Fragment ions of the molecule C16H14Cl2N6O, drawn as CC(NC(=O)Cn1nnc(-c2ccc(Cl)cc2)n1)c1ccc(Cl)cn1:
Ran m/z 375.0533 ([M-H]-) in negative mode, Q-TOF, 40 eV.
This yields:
102.0344	63	C7H4N-
135.9966	308	C7H3ClN-
145.0396	42	C8H5N2O-
151.0070	999	C7H4ClN2-
165.9947	47
179.0123	188	C7H4ClN4-
206.0127	67	C9H5ClN3O-
CCS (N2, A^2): 191.0
